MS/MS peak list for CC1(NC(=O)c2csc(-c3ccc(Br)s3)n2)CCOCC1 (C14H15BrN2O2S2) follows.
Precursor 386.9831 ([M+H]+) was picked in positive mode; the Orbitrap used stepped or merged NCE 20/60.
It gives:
|Mass|rel. int. [%]|annotation|
|:-:|:-:|:-:|
|289.8942|15||
|288.9101|100|C8H6BrN2OS2+|
|199.9164|17||
|99.0799|8|C6H11O+|
|81.0695|3|C6H9+|
